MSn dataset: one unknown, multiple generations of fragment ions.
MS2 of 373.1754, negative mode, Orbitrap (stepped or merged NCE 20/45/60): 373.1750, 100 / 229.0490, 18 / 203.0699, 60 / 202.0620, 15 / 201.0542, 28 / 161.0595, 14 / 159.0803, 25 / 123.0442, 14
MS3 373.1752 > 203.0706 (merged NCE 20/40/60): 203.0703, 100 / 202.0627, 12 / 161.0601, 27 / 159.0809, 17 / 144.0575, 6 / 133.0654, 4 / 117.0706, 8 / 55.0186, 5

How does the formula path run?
C20H25N2O5- -(C8H14N2O2)-> C12H11O3-
- Which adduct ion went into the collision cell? [M-H]-
- Elemental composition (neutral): C20H26N2O5
- Which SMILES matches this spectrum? Cc1c(CC(=O)NCCCN2CCOCC2)c(=O)oc2c(C)c(O)ccc12
